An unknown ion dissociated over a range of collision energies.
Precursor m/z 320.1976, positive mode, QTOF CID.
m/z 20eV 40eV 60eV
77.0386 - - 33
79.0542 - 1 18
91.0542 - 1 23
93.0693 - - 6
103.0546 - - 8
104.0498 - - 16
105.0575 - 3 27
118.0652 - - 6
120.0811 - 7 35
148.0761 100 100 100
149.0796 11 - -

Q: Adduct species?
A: [M+H]+
Q: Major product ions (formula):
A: 148.0761 C9H10NO+, 120.0811 C8H10N+, 105.0575 C7H7N+, 104.0498 C7H6N+, 91.0542 C7H7+, 79.0542 C6H7+, 77.0386 C6H5+
Q: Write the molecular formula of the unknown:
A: C17H25N3O3
Q: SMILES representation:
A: c1(N(C)C)ccc(C(=O)N2CCCN(CCOC)C(=O)C2)cc1
